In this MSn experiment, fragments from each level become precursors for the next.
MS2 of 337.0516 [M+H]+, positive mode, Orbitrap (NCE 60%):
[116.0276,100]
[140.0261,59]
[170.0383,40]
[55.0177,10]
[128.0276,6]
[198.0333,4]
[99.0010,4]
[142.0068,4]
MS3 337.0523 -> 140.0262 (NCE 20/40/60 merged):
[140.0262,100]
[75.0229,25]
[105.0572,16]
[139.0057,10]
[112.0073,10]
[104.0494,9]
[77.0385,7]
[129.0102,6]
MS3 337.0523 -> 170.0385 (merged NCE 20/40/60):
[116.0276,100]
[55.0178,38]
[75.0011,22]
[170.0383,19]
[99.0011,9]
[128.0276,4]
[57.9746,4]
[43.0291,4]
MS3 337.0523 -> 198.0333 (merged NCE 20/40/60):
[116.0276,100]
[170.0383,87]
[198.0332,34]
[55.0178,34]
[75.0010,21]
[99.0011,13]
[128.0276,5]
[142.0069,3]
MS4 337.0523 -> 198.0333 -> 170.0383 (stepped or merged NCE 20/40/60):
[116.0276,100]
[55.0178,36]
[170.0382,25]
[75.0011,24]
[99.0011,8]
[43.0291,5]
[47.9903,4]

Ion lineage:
C14H14ClN4O2S+ -(C7H7N3O2S)-> C7H7ClN+
C14H14ClN4O2S+ -(C8H6ClNO)-> C6H8N3OS+
C14H14ClN4O2S+ -(C7H6ClN)-> C7H8N3O2S+ -(CO)-> C6H8N3OS+
1. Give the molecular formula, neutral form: C14H13ClN4O2S
2. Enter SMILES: Cc1nnc(NC(=O)C2CC(=O)N(c3ccc(Cl)cc3)C2)s1
3. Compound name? 1-(4-chlorophenyl)-N-(5-methyl-1,3,4-thiadiazol-2-yl)-5-oxo-3-pyrrolidinecarboxamide
